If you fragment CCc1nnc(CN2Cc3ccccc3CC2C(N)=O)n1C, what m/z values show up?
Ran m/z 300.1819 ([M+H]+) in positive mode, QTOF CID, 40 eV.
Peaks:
Product m/z|Intensity
132.082|1.000
144.081|0.166
124.087|0.095
130.066|0.089
112.087|0.048
